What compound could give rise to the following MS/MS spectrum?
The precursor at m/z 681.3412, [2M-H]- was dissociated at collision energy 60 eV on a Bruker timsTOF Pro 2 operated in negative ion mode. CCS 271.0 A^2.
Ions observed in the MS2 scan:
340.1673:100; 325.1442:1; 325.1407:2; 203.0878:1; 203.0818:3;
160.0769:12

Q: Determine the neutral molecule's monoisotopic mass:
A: 341.1739
Q: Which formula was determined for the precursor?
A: C38H45N6O6-
Q: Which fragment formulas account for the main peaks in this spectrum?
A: 340.1673 C19H22N3O3-, 160.0769 C10H10NO-
Q: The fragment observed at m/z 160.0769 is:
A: C10H10NO-
Q: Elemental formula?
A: C19H23N3O3
Q: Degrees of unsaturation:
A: 10
Q: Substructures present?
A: amide, lactam, benzene ring
Q: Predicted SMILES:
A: CC1(C)C(=O)Nc2cc(C(=O)NC3CCC(=O)NC3C3CC3)ccc21
